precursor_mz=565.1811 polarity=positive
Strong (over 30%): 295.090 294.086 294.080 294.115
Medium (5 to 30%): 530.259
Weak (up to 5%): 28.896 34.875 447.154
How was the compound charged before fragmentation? [2M+Na]+. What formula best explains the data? C14H13N3O3. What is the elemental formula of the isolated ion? C28H26N6NaO6+. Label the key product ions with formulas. 294.086 C14H13N3NaO3+. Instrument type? Bruker timsTOF Pro 2. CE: 20 eV. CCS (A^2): 217.4.
